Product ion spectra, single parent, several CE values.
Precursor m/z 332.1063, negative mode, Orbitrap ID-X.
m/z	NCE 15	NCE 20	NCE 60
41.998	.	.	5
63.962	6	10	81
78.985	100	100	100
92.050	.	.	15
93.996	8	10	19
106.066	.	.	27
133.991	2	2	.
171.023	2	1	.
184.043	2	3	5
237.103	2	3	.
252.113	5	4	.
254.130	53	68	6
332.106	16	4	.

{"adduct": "[M-H]-", "fragments": "254.130 C15H16N3O-, 106.066 C7H8N-, 93.996 CH4NO2S-, 92.050 C6H6N-, 78.985 CH3O2S-, 63.962 O2S-", "formula": "C16H19N3O3S", "smiles": "Cc1ccc(N(CC(=O)NCc2ccncc2)S(C)(=O)=O)cc1"}
